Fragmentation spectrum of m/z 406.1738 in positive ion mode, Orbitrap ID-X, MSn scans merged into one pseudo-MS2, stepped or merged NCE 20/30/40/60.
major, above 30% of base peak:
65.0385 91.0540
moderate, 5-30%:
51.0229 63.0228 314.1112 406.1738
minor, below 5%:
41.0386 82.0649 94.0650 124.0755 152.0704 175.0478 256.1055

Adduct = [M+H]+
Formula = C21H22F3N3O2
Precursor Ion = C21H23F3N3O2+
Smiles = n1cc(C(F)(F)F)ccc1N1CC2CCN(C(=O)COCc3ccccc3)C2C1
